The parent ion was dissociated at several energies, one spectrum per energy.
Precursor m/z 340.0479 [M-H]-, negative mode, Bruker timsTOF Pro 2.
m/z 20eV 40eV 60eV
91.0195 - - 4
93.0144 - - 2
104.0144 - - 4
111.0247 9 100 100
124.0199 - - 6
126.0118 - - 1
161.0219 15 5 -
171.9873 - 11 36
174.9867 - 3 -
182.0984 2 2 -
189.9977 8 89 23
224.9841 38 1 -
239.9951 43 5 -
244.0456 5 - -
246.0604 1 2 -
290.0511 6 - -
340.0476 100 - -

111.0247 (C6H4FO-) becomes the base peak at high energy, while 340.0476 (C12H13F3NO5S-) holds that role at low energy.
Which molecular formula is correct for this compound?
C12H14F3NO5S
Deduced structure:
c1(F)ccc(OC(F)F)c(S(=O)(=O)NC(C(=O)O)C(C)C)c1
What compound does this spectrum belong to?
(2R)-2-[2-(difluoromethoxy)-5-fluorobenzenesulfonamido]-3-methylbutanoic acid
